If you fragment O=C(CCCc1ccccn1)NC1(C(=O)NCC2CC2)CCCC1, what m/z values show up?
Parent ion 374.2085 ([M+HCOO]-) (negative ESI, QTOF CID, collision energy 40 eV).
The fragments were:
[181.135,100] C10H17N2O-,
[235.145,14] C13H19N2O2-,
[223.145,6] C12H19N2O2-,
[303.100,5],
[329.078,4],
[92.049,4] C6H6N-,
[328.203,3] C19H26N3O2-,
[276.090,2]
